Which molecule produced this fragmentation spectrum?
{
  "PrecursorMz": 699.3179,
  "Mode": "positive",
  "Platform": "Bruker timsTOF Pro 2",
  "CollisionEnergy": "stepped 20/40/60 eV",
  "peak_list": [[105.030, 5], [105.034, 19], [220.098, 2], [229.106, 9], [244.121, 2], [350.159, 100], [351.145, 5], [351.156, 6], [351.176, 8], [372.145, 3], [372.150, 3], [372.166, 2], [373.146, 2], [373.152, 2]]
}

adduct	[2M+H]+
formula	C19H19N5O2
smiles	Cc1ccnc(-c2noc(C3CCCN(C(=O)c4ccccc4)C3)n2)n1
